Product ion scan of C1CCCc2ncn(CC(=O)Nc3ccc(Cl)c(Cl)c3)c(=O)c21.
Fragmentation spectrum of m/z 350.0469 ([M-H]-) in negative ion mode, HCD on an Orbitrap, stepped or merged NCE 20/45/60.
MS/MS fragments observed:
tall (over 30%)	149.071	163.086	350.046
medium (5 to 30%)	159.971
short (up to 5%)	41.998	121.040	133.076	185.950	189.066
